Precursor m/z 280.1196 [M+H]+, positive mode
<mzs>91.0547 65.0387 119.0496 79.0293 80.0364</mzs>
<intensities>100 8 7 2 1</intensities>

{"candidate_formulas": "C15H13N5O (+1.1 ppm), C13H18N3O2P (-4.8 ppm), C10H13F4N5 (+5.8 ppm); 20 CHNOPSFCl formulas within 10 ppm", "formula": "C15H13N5O", "fragments": "119.0496 C8H7O+, 91.0547 C7H7+", "smiles": "Cc1ccccc1C(=O)Nc1cnn(-c2ncccn2)c1", "name": "2-methyl-N-[1-(pyrimidin-2-yl)-1H-pyrazol-4-yl]benzamide", "instrument": "Bruker timsTOF Pro 2", "collision_energy": "60 eV", "ccs": "167.0"}
